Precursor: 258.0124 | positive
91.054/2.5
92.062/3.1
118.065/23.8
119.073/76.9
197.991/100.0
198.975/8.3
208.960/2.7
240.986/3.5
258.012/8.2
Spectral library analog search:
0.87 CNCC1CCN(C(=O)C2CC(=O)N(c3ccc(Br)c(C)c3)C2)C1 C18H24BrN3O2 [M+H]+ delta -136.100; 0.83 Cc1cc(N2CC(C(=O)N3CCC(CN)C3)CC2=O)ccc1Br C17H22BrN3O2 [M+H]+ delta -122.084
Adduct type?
[M+H]+
What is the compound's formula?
C10H12BrNO2
Which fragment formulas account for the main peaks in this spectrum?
197.991 C8H9BrN+; 119.073 C8H9N+; 118.065 C8H8N+
Which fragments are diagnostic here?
91.054 = benzyl/tropylium
Substructure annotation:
ester, methoxy, primary amine, benzene ring, aryl bromide
Can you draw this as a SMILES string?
COC(=O)C(N)Cc1ccc(Br)cc1
Instrument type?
Orbitrap ID-X
Which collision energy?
stepped or merged NCE 20/30/60
